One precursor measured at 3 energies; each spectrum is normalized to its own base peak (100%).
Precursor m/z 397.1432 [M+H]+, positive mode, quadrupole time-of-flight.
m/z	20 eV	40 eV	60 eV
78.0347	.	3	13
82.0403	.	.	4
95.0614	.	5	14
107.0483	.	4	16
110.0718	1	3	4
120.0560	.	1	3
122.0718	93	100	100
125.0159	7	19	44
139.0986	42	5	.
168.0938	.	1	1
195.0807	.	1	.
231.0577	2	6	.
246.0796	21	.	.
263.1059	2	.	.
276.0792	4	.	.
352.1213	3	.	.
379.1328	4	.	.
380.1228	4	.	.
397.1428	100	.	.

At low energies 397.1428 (C21H22ClN4O2+) dominates the spectrum; 122.0718 (C6H8N3+) does so at high energies.
{"fragments": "139.0986 C6H11N4+, 125.0159 C7H6Cl+, 122.0718 C6H8N3+, 107.0483 C7H7O+, 78.0347 C5H4N+", "formula": "C21H21ClN4O2", "smiles": "O=C(Cc1cccc(OCc2ccc(Cl)cc2)c1)NC1(c2nnc[nH]2)CCC1"}
